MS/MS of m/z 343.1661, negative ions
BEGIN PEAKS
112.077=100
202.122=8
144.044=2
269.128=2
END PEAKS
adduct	[M-H]-
candidate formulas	C19H24N2O4 (-0.7 ppm), C13H30Cl2N4O2 (-3.5 ppm), C16H25FN2O5 (-4.0 ppm); 53 CHNOPSFCl formulas within 10 ppm
formula	C19H24N2O4
precursor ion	C19H23N2O4-
fragments	202.122 C13H16NO-, 112.077 C6H10NO-
smiles	O=C(NC1(C(=O)O)CCC1)c1ccc(CNC(=O)C2CCCC2)cc1
name	1-{4-[(cyclopentylformamido)methyl]benzamido}cyclobutane-1-carboxylic acid
instrument	Bruker timsTOF Pro 2
collision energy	60 eV
ccs	204.0
